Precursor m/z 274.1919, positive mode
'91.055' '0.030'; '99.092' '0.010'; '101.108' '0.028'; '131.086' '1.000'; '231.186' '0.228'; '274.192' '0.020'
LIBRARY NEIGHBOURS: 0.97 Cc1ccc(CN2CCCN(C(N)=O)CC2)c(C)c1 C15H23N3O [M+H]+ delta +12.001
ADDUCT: [M+H]+
NEUTRAL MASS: 273.1841
CANDIDATE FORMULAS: C16H23N3O (+1.9 ppm), C13H24FN3O2 (-2.3 ppm), C15H28ClNO (-4.8 ppm), C9H20FN9 (+7.5 ppm); 6 CHNOPSFCl formulas within 10 ppm
FORMULA: C16H23N3O
PRECURSOR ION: C16H24N3O+
FRAGMENTS: 231.186 C15H23N2+, 131.086 C10H11+
DIAGNOSTIC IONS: 91.055 = benzyl/tropylium
SMILES: CC(=Cc1ccccc1)CN1CCCN(C(N)=O)CC1
INSTRUMENT: Bruker timsTOF Pro 2
COLLISION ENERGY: 20 eV
CCS: 168.6
